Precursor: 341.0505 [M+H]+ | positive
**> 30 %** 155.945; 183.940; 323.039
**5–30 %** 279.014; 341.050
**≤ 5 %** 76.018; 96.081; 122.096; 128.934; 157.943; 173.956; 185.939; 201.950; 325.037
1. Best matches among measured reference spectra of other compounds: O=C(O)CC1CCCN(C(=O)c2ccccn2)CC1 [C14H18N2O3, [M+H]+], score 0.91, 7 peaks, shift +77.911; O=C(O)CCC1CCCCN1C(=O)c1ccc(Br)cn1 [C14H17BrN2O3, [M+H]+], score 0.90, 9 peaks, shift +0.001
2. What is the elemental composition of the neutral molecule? C14H17BrN2O3
3. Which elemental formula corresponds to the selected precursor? C14H18BrN2O3+
4. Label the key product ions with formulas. 323.039 C14H16BrN2O2+; 279.014 C12H12BrN2O+; 183.940 C6H3BrNO+; 155.945 C5H3BrN+; 76.018 C5H2N+
5. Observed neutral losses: H2O (water) to 323.039
6. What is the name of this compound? 3-[1-(5-bromopyridine-2-carbonyl)piperidin-3-yl]propanoic acid
7. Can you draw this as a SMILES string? O=C(O)CCC1CCCN(C(=O)c2ccc(Br)cn2)C1
8. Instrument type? Bruker timsTOF Pro 2
9. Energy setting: stepped 20/40/60 eV
10. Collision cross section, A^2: 166.6
